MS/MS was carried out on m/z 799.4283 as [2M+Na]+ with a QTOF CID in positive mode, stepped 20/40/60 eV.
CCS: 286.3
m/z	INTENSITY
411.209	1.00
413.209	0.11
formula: C22H32N2O2S
